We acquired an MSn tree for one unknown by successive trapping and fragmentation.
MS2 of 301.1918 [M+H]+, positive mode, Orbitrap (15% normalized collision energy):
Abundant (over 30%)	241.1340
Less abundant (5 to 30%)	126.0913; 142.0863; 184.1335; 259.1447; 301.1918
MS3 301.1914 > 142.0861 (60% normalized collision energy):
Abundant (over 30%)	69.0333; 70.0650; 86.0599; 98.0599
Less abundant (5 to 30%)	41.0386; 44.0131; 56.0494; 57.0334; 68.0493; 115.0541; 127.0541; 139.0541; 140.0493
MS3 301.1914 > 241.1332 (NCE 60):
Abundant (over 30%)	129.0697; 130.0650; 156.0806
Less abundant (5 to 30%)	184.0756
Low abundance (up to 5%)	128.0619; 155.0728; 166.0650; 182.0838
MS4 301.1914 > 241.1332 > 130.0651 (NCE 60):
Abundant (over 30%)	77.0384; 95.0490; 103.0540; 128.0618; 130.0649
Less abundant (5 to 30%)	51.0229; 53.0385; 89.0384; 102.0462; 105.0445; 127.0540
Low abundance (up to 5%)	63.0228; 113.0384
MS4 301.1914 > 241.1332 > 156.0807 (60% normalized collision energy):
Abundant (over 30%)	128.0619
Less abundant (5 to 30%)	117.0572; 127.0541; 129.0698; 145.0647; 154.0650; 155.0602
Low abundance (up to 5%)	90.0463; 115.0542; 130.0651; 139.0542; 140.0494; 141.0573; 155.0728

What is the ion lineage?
C18H25N2O2+ -(C11H13N)-> C7H12NO2+
C18H25N2O2+ -(C3H8O)-> C15H17N2O+ -(C6H9NO)-> C9H8N+
C18H25N2O2+ -(C3H8O)-> C15H17N2O+ -(C4H7NO)-> C11H10N+
formula	C18H24N2O2
smiles	C1(c2c[nH]c3ccccc23)CCC(=O)N1CCCOC(C)C
